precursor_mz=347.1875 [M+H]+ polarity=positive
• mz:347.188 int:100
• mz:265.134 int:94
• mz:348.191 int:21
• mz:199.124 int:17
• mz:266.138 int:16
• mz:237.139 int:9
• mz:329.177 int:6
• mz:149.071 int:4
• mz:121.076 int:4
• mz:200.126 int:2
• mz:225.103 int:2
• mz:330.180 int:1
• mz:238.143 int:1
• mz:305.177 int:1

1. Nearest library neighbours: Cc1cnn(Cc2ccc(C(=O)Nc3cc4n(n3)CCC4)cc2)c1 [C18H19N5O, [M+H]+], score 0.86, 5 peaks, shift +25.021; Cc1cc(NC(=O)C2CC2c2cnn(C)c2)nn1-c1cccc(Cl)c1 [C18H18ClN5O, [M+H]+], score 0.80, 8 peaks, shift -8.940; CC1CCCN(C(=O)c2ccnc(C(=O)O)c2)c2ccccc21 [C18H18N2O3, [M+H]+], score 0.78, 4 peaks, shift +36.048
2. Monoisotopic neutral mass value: 346.1794
3. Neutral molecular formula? C21H22N4O
4. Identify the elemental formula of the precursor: C21H23N4O+
5. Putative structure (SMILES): Cn1cc(C2CC2C(=O)Nc2cc(CCc3ccccc3)ccn2)cn1
6. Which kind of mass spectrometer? Bruker timsTOF Pro 2
7. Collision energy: 20 eV
8. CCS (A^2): 192.8
